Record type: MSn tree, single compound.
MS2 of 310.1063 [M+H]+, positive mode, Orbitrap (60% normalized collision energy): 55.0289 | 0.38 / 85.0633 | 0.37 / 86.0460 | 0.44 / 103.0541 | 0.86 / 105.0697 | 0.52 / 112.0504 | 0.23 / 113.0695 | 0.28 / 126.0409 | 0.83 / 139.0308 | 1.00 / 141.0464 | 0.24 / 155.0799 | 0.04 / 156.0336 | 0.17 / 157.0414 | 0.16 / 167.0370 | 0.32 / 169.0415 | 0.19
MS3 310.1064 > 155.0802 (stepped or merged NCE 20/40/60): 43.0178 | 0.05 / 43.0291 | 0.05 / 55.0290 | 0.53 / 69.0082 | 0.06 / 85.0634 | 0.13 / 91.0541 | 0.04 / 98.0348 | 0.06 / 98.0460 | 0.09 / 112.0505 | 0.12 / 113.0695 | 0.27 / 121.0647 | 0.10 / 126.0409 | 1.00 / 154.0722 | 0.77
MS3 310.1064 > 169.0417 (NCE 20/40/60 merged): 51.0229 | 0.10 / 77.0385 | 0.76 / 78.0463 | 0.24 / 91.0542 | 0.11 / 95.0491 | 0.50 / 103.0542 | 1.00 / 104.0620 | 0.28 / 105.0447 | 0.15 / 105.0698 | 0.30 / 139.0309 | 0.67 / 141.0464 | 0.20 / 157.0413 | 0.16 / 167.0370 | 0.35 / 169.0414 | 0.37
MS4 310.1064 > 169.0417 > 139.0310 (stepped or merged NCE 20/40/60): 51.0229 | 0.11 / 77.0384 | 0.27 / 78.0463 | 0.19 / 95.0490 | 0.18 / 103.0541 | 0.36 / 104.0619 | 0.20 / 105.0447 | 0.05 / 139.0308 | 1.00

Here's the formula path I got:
C13H17ClN5O2+ -(C8H8ClO)-> C5H9N5O+
C13H17ClN5O2+ -(C4H7N5O)-> C9H10ClO+ -(CH2O)-> C8H8Cl+
Q: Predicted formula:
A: C13H16ClN5O2
Q: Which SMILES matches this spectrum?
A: CCn1nnc(NC(=O)COc2cc(C)c(Cl)c(C)c2)n1
